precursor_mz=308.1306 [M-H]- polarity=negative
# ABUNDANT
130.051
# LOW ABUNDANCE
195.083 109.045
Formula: C16H20FNO4. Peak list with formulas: 130.051 C5H8NO3-; 109.045 C7H6F-. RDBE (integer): 7. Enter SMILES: O=C(O)C1CN(C(=O)CC(C)Cc2cccc(F)c2)CCO1. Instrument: Bruker timsTOF Pro 2. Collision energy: 40 eV. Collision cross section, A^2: 170.3.
